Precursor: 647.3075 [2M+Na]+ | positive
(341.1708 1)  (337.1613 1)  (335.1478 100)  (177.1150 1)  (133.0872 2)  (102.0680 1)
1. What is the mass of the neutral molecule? 312.1586
2. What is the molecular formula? C17H20N4O2
3. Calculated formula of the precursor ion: C34H40N8NaO4+
4. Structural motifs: amide; benzene ring
5. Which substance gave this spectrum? N-(4-cyclopropyl-4H-1,2,4-triazol-3-yl)-2,2-dimethyl-3,4-dihydro-2H-1-benzopyran-4-carboxamide
6. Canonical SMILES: CC1(C)CC(C(=O)Nc2nncn2C2CC2)c2ccccc2O1
7. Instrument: Bruker timsTOF Pro 2
8. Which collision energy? 20 eV
9. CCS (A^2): 261.8
